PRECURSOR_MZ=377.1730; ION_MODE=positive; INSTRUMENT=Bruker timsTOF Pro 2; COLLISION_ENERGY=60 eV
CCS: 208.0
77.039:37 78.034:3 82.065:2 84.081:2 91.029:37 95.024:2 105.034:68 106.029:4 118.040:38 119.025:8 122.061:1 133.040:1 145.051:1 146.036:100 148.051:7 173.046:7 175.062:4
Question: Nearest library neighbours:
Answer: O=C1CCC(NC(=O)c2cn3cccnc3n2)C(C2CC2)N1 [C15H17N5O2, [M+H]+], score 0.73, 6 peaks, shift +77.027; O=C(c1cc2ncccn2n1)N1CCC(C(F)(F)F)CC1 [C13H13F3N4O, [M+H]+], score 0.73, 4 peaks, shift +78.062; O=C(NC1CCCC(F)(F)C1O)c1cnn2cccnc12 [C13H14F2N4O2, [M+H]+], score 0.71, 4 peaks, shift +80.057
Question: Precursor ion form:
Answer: [M+H]+
Question: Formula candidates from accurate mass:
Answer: C17H26F6S (-0.6 ppm), C16H31ClF2O3S (+1.8 ppm), C20H20N6O2 (+2.5 ppm); 96 CHNOPSFCl formulas within 10 ppm
Question: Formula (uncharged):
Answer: C20H20N6O2
Question: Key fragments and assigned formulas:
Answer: 175.062 C8H7N4O+, 173.046 C8H5N4O+, 119.025 C6H3N2O+, 106.029 C6H4NO+, 105.034 C7H5O+, 91.029 C5H3N2+, 77.039 C6H5+
Question: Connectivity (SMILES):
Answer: O=C(NC1CCN(C(=O)c2ccc(-n3cncn3)nc2)CC1)c1ccccc1
